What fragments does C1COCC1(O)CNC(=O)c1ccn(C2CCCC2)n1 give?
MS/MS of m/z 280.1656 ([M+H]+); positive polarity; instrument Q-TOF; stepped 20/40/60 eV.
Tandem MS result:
Peak: 82.0656, Intensity: 0.02; Peak: 83.0497, Intensity: 0.37; Peak: 95.0246, Intensity: 0.93; Peak: 163.0875, Intensity: 1.00; Peak: 192.1140, Intensity: 0.34; Peak: 262.1555, Intensity: 0.36; Peak: 280.1658, Intensity: 0.56
Ion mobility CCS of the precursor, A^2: 169.8
